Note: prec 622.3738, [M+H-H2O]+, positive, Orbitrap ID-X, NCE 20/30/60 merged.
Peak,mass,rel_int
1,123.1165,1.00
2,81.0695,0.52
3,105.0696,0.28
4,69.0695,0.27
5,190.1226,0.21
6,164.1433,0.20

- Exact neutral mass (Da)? 639.3771
- Based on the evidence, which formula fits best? C37H53NO8
- Molecular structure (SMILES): CON=C1CC2(CC3CC(CC=C(C)CC(C)C=CC=C4COC5C(O)C(C)=CC(C(=O)O3)C45O)O2)OC(C(C)=CC(C)C)C1C
- Molecule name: Moxidectin
